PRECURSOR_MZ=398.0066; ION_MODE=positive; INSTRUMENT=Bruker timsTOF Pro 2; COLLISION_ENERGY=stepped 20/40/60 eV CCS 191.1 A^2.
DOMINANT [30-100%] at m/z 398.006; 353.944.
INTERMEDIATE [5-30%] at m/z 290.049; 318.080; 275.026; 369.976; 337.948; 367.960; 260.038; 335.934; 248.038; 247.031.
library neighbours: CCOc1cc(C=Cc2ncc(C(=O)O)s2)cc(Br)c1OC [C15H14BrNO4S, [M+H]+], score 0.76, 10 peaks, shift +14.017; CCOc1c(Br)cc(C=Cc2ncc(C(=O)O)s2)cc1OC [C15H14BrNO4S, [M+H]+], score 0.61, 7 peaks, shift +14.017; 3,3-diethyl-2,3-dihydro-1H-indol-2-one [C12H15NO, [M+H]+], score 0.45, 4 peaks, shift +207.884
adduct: [M+H]+
formula: C16H16BrNO4S
precursor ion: C16H17BrNO4S+
smiles: CCOc1c(Br)cc(C=Cc2ncc(C(=O)OC)s2)cc1OC
